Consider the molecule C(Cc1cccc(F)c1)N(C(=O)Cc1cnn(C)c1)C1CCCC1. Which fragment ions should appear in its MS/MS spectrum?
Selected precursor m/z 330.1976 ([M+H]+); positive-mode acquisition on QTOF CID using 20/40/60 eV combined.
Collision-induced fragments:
| m/z | rel. int. |
|---|---|
| 330.198 | 100 |
| 95.061 | 60 |
| 123.060 | 35 |
| 103.055 | 21 |
| 262.135 | 12 |
| 140.087 | 7 |
| 77.039 | 7 |
| 98.097 | 4 |
| 208.149 | 3 |
| 68.050 | 2 |
